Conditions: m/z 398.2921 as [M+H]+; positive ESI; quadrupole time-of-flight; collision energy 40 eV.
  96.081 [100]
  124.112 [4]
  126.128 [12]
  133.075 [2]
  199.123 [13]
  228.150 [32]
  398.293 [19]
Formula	C23H35N5O
Fragments	228.150 C14H18N3+; 199.123 C13H15N2+; 126.128 C8H16N+; 124.112 C8H14N+; 96.081 C6H10N+
Groups	amide; tertiary amine; benzene ring; piperidine; imidazole
Smiles	CC(C)N1CCC(NC(=O)CN2CCC(Cc3nc4ccccc4[nH]3)CC2)CC1
